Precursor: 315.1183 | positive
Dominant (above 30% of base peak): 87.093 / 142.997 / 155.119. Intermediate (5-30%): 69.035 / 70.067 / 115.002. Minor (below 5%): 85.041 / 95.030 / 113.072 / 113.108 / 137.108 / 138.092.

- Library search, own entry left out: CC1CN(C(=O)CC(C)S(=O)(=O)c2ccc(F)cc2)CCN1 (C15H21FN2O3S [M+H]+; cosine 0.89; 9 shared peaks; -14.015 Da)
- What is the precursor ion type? [M+H]+
- Which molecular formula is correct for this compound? C14H19FN2O3S
- Annotated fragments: 155.119 C8H15N2O+; 142.997 C6H4FOS+; 115.002 C5H4FS+; 113.072 C5H9N2O+; 87.093 C4H11N2+; 85.041 C3H5N2O+; 70.067 C4H8N+; 69.035 C4H5O+
- What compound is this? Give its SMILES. CC(CC(=O)N1CCC(N)C1)S(=O)(=O)c1ccc(F)cc1
- Which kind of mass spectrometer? Bruker timsTOF Pro 2
- CE: 40 eV
- CCS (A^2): 169.9
